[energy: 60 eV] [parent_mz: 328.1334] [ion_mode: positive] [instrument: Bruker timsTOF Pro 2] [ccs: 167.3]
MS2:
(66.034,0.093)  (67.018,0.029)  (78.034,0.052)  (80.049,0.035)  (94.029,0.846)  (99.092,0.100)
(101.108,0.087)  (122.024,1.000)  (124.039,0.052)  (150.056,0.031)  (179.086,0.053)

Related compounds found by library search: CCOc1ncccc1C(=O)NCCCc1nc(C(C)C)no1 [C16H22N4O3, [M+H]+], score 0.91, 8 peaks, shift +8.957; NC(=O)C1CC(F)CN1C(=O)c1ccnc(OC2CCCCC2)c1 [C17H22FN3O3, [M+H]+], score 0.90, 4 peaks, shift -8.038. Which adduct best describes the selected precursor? [M+H]+. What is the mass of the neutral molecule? 327.1253. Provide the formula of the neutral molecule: C14H21N3O4S. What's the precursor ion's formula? C14H22N3O4S+. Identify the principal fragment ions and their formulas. 124.039 C6H6NO2+, 122.024 C6H4NO2+, 101.108 C5H13N2+, 99.092 C5H11N2+, 94.029 C5H4NO+, 80.049 C5H6N+, 78.034 C5H4N+, 66.034 C4H4N+. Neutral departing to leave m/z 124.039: C8H16N2O2S. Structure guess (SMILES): CCOc1ncccc1C(=O)N1CCCN(S(C)(=O)=O)CC1.
